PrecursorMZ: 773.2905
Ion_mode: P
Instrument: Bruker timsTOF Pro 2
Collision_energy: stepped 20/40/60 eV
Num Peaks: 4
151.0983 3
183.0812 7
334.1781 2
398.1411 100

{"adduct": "[2M+Na]+", "formula": "C20H25NO4S", "groups": "amide; sulfone; benzene ring", "smiles": "CC(C(=O)NC(C)(C)C)S(=O)(=O)Cc1ccccc1Oc1ccccc1"}
